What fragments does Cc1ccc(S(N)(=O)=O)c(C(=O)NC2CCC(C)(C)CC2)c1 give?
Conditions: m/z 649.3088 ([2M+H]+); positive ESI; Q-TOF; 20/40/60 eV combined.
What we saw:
134.061 : 8.8
198.023 : 8.5
215.049 : 18.1
244.169 : 3.3
325.158 : 100.0
CCS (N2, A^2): 259.4
